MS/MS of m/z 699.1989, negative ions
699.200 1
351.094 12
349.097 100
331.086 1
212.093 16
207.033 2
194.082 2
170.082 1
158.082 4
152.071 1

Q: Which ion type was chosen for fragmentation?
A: [2M-H]-
Q: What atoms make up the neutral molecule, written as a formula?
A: C17H19ClN2O4
Q: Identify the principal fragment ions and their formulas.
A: 349.097 C17H18ClN2O4-; 158.082 C7H12NO3-
Q: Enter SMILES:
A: O=C(O)CC1(NCc2cc(-c3ccc(Cl)cc3)no2)CCOCC1
Q: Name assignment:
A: 2-[4-({[3-(4-chlorophenyl)-1,2-oxazol-5-yl]methyl}amino)oxan-4-yl]acetic acid
Q: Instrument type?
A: Bruker timsTOF Pro 2
Q: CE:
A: 20/40/60 eV combined
Q: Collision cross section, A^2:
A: 256.5
